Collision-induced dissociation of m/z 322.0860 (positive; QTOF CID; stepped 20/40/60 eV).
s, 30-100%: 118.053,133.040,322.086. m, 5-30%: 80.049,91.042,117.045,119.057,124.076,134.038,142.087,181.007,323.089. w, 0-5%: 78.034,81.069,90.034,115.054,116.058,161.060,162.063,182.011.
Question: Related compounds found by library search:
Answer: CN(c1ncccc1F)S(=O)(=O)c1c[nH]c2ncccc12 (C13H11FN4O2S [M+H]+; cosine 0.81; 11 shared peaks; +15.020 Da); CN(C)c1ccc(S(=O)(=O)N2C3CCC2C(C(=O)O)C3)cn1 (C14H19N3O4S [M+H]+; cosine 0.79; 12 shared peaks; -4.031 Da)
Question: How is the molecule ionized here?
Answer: [M+H]+
Question: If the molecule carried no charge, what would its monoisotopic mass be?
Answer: 321.0783
Question: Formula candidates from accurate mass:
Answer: C14H15N3O4S (+1.2 ppm), C9H18F3N3O2S2 (-1.7 ppm), C14H13ClFN5O (-1.7 ppm), C15H8FN7O (+4.0 ppm), C18H7N7 (+7.6 ppm); 70 CHNOPSFCl formulas within 10 ppm
Question: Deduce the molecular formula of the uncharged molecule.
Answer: C14H15N3O4S
Question: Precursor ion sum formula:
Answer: C14H16N3O4S+
Question: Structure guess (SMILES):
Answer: O=C(O)C1CC2CCC1N2S(=O)(=O)c1c[nH]c2ncccc12
Question: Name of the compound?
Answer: 7-{1H-pyrrolo[2,3-b]pyridine-3-sulfonyl}-7-azabicyclo[2.2.1]heptane-2-carboxylic acid
